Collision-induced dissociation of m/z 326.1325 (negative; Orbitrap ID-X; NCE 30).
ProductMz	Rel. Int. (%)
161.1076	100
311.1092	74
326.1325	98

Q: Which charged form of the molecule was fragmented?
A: [M-H]-
Q: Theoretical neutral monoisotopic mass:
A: 327.1405
Q: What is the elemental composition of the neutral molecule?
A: C18H21N3OS
Q: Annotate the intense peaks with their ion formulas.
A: 311.1092 C17H17N3OS-; 161.1076 C10H13N2-
Q: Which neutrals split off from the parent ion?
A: CH3 (a methyl radical) to 311.1092
Q: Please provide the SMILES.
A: COc1ccc(NC(=S)N2CCN(c3ccccc3)CC2)cc1
Q: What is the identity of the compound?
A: N-(4-methoxyphenyl)-4-phenylpiperazine-1-carbothioamide
